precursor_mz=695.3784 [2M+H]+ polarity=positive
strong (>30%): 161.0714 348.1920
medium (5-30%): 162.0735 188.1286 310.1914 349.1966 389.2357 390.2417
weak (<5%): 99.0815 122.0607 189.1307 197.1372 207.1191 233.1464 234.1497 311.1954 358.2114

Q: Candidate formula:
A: C18H25N3O4
Q: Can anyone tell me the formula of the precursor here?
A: C36H51N6O8+
Q: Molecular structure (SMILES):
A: CC(OCC1CCCCO1)C(=O)NC(C)c1ccc2[nH]c(=O)[nH]c2c1
Q: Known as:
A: 2-[(oxan-2-yl)methoxy]-N-[1-(2-oxo-2,3-dihydro-1H-1,3-benzodiazol-5-yl)ethyl]propanamide
Q: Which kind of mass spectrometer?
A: Bruker timsTOF Pro 2
Q: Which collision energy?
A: stepped 20/40/60 eV
Q: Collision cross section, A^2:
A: 262.6
